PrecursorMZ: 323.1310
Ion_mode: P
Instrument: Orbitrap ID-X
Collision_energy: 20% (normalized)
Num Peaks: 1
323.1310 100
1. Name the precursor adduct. [M+H]+
2. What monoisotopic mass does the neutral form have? 322.1241
3. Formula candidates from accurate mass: C15H24F2OS2 (+0.2 ppm), C12H20ClF5N2 (+0.6 ppm), C15H16F2N4O2 (-1.3 ppm), C12H22F4O3S (+3.6 ppm), C18H18N4S (-4.6 ppm); 28 CHNOPSFCl formulas within 5 ppm
4. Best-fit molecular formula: C15H16F2N4O2
5. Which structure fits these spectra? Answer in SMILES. O=C(c1ncn(-c2ccc(OC(F)F)cc2)n1)N1CCCCC1
